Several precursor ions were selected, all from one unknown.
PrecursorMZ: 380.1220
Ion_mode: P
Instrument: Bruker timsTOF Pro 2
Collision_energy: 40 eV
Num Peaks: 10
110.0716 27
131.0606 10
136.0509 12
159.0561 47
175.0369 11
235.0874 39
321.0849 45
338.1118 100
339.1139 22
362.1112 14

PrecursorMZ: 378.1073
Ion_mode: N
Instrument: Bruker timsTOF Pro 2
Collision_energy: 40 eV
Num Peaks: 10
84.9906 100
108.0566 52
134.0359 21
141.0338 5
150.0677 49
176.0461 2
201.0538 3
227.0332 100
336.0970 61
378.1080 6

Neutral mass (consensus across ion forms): 379.1147 from 380.1220 as [M+H]+, 379.1146 from 378.1073 as [M-H]-
Molecular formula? C18H16F3N3O3
MS2 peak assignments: from the [M-H]- precursor, 336.0970 C16H13F3N3O2-; 227.0332 C11H6F3O2-; 150.0677 C7H8N3O-; 108.0566 C5H6N3-; 84.9906 CF3O-
Which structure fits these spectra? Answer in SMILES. CC(=O)Nc1ccc(NC(=O)C2CC2c2ccc(OC(F)(F)F)cc2)nc1
Name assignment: (1R,2R)-N-(5-acetamidopyridin-2-yl)-2-[4-(trifluoromethoxy)phenyl]cyclopropane-1-carboxamide
